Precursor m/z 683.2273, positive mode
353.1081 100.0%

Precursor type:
[2M+Na]+
Formula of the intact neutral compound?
C18H16F2N2O2
Which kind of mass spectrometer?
Bruker timsTOF Pro 2
Which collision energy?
20 eV
CCS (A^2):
245.8
